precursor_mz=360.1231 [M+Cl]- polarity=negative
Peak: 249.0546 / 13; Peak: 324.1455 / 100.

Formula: C17H19N5O2
Fragments: 324.1455 C17H18N5O2-
Class: Isoquinolines and derivatives / Isoquinoline quinones
Smiles: NCCNc1ccc(NCCN)c2c1C(=O)c1ccncc1C2=O
Name: Pixantrone
Instrument: Orbitrap ID-X
Collision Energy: stepped or merged NCE 15/20/60
